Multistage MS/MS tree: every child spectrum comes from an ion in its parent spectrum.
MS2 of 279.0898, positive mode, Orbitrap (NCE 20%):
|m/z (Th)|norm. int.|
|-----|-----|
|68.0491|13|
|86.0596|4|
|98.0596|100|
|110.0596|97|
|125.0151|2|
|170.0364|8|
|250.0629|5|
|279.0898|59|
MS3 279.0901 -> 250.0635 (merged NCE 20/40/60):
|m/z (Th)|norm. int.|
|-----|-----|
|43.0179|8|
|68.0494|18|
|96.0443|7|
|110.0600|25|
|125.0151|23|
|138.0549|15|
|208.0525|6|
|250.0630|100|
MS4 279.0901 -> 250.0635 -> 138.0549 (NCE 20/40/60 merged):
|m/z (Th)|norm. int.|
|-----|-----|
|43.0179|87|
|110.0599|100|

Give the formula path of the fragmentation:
C14H16ClN2O2+ -(CH3N)-> C13H13ClNO2+ -(C6H5Cl)-> C7H8NO2+
ADDUCT	[M+H]+
FORMULA	C14H15ClN2O2
SMILES	Cc1onc(C)c1CNC(=O)Cc1cccc(Cl)c1
